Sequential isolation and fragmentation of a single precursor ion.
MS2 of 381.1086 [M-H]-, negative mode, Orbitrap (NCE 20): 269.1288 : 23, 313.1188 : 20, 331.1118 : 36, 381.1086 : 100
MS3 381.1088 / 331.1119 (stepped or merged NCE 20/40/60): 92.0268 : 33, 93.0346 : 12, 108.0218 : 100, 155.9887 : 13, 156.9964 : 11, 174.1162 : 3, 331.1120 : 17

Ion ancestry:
C18H19F2N2O3S-, minus CF2 gives C17H19N2O3S-
{"formula": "C18H20F2N2O3S", "smiles": "CCCN1Cc2cccc(NS(=O)(=O)c3ccccc3OC(F)F)c2C1"}
